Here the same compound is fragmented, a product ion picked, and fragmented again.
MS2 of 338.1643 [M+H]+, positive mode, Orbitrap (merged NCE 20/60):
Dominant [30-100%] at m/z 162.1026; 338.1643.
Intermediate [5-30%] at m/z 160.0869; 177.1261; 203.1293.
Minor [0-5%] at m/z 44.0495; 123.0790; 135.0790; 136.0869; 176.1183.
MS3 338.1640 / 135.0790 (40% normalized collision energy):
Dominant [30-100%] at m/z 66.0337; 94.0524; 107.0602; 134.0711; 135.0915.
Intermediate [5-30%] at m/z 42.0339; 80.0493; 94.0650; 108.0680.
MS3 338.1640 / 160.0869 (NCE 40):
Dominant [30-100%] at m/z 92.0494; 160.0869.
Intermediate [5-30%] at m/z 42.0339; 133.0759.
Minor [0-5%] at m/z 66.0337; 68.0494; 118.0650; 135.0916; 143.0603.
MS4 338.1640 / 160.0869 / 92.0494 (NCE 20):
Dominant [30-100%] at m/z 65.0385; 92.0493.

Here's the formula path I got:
C15H24N5O2S+, minus C8H15N2O2S gives C7H9N3+
C15H24N5O2S+, minus C6H14N2O2S gives C9H10N3+, minus C3H4N2 gives C6H6N+
1. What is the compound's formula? C15H23N5O2S
2. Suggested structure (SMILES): Cc1cc(N2CC3CN(S(=O)(=O)N4CCCC4)CC3C2)ncn1
